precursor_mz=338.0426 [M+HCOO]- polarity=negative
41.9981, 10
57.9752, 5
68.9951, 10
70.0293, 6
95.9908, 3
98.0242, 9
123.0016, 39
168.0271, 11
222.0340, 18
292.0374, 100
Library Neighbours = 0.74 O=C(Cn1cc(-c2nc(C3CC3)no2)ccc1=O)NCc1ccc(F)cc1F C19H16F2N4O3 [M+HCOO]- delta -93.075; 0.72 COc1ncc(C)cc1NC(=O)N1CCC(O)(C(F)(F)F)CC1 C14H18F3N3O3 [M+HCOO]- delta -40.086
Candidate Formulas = C10H10F3N3O2S (-0.6 ppm), C5H11ClF3N7S (+2.3 ppm), C13H12NO5P (-3.1 ppm), C7H17ClFN3O2S2 (+3.1 ppm), C13H9F2N3OS (+3.3 ppm); 26 CHNOPSFCl formulas within 5 ppm
Formula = C10H10F3N3O2S
Precursor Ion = C11H11F3N3O4S-
Fragments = 292.0374 C10H9F3N3O2S-; 222.0340 C9H8N3O2S-; 68.9951 CF3-
Smiles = CC(O)(CNC(=O)c1csc2cncn12)C(F)(F)F
Instrument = Orbitrap ID-X
Collision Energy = NCE 15/20/60 merged
